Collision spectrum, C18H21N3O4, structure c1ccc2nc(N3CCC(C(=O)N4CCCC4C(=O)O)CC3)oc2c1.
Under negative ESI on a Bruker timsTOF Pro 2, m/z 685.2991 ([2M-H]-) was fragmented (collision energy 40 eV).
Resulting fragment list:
{{114.0561, 75}[C5H8NO2-] {133.0405, 22}[C7H5N2O-] {298.1557, 103}[C17H20N3O2-] {342.1454, 999}[C18H20N3O4-]}
